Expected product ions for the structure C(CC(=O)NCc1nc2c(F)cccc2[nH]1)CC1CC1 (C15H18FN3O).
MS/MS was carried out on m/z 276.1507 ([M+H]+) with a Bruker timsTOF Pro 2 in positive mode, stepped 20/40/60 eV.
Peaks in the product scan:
83.086 <31> (C6H11+)
102.034 <44>
122.041 <56>
129.045 <54>
137.051 <33> (C7H6FN2+)
149.052 <999> (C8H6FN2+)
166.078 <857> (C8H9FN3+)
276.151 <114> (C15H19FN3O+)
CCS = 168.8
